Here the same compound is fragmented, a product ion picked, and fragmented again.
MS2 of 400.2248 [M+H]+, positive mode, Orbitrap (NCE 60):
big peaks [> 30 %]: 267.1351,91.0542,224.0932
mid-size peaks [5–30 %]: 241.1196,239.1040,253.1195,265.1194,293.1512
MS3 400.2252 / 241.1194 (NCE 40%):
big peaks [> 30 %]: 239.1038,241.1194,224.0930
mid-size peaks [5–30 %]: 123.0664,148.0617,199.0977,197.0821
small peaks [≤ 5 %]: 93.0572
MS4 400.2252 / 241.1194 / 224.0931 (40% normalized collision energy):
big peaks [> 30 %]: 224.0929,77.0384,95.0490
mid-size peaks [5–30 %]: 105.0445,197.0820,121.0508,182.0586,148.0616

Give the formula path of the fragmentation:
C23H26N7+, minus C11H13N gives C12H13N6+, minus H3N gives C12H10N5+
- Proposed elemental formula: C23H25N7
- Structure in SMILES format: Cn1ncc2c(Nc3ccccc3)nc(N3CCN(Cc4ccccc4)CC3)nc21
